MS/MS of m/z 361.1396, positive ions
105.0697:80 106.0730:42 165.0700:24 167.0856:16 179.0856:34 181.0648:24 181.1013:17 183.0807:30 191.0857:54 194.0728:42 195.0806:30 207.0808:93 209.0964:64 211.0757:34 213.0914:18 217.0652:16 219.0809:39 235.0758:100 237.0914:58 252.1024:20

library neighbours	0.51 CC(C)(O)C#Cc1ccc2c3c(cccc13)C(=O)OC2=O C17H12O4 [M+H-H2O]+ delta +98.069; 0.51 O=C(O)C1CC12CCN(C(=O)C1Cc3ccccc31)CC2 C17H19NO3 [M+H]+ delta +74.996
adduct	[M+H]+
formula	C18H20N2O6
class	Carboxylic acids and derivatives / Amino acids, peptides, and analogues
smiles	NC(Cc1ccc(O)c(-c2cc(CC(N)C(=O)O)ccc2O)c1)C(=O)O
name	L,L-dityrosine
instrument	Orbitrap ID-X
collision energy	NCE 60
